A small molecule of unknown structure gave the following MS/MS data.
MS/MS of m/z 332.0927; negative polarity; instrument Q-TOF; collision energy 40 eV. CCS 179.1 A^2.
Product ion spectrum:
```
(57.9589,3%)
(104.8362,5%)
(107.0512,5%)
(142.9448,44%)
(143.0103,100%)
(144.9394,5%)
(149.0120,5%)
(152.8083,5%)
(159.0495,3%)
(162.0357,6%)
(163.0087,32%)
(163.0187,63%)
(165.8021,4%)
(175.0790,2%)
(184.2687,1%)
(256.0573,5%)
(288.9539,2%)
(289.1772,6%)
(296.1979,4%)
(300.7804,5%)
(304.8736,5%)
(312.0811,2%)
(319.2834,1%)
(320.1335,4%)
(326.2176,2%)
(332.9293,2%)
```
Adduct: [M-H]-
Formula: C15H15F4NO3
Smiles: O=C(NC1CCC(C(=O)O)CC1)c1cc(C(F)(F)F)ccc1F
